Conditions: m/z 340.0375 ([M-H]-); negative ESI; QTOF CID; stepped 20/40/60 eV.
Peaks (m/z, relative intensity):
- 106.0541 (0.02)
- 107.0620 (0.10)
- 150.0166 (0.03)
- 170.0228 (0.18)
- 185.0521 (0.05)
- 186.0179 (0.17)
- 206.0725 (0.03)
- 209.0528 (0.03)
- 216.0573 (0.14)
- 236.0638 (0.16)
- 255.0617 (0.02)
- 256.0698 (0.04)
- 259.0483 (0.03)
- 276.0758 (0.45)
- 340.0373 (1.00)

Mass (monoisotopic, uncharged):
341.0446
Which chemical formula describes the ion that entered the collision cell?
C14H9F3N3O2S-
Which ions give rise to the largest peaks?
170.0228 C8H3F3N-; 150.0166 C8H2F2N-; 107.0620 C6H7N2-
Note: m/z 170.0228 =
C8H3F3N-
What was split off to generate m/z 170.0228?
C6H6N2O2S
Which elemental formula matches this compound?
C14H10F3N3O2S
Count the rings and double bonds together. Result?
10
Present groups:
nitrile, sulfonamide, benzene ring, pyridine, trifluoromethyl
Molecular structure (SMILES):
Cc1cnccc1NS(=O)(=O)c1ccc(C#N)c(C(F)(F)F)c1
